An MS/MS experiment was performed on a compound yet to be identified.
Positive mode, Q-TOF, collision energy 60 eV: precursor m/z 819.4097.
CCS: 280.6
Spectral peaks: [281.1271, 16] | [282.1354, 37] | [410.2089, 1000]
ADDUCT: [2M+H]+
FORMULA: C23H27N3O4
SMILES: CCCn1c(-c2ccc(OCC(=O)N3CCOCC3)c(OC)c2)nc2ccccc21
